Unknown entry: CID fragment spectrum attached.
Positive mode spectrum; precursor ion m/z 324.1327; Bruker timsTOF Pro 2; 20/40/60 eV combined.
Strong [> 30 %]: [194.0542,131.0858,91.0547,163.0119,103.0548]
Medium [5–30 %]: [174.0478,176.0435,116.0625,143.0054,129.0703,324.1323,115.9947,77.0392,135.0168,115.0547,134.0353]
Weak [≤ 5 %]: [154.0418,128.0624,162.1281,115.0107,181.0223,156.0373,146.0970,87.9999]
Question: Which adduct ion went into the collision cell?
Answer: [M+H]+
Question: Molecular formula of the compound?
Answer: C16H16F3N3O
Question: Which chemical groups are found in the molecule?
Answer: amide, benzene ring, imidazole, trifluoromethyl
Question: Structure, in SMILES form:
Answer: CN(CC1(c2ccccc2)CC1)C(=O)c1nc[nH]c1C(F)(F)F
Question: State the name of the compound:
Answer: N-methyl-N-[(1-phenylcyclopropyl)methyl]-5-(trifluoromethyl)-1H-imidazole-4-carboxamide
